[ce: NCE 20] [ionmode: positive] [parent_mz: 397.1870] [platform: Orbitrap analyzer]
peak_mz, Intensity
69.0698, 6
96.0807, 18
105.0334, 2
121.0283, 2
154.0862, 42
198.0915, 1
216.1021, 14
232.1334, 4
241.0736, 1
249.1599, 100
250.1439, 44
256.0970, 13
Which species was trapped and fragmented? [M+H]+. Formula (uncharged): C21H24N4O4. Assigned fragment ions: 250.1439 C14H20NO3+; 154.0862 C8H12NO2+; 96.0807 C6H10N+. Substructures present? amide; methoxy; benzene ring. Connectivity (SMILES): COc1ccc(OC)c(NC(=O)CCCCCn2nnc3ccccc3c2=O)c1.
